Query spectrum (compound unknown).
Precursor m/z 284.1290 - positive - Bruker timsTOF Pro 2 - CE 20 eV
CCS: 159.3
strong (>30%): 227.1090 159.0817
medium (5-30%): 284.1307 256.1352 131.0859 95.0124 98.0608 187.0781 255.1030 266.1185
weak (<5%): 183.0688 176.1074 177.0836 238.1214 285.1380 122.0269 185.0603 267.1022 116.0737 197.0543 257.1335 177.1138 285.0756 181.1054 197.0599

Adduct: [M+H-H2O]+
Formula: C17H19NO4
Smiles: CC(C)(Cc1ccccc1)C(=O)NCc1ccc(C(=O)O)o1
